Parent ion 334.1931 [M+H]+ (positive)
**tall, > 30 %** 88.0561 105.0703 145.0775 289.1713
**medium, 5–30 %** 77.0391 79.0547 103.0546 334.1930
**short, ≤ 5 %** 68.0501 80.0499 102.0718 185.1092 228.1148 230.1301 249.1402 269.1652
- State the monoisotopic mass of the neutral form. 333.1853
- Which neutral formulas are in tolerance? C18H24FN3O2 (+1.7 ppm), C21H23N3O (+5.1 ppm), C13H24F5N3O (+5.6 ppm); 27 CHNOPSFCl formulas within 10 ppm
- Formula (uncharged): C18H24FN3O2
- Key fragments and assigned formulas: 289.1713 C17H22FN2O+, 185.1092 C9H14FN2O+, 145.0775 C6H10FN2O+, 105.0703 C8H9+, 103.0546 C8H7+, 88.0561 C4H7FN+, 79.0547 C6H7+, 77.0391 C6H5+
- Losses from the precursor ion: CH3NO (formamide (or NH3 + CO)) to 289.1713
- What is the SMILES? Cc1ccc(CN(C(=O)CN2CC(F)CC2C(N)=O)C2CC2)cc1
- Which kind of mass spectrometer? Bruker timsTOF Pro 2
- CE: stepped 20/40/60 eV
- Collision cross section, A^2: 181.9
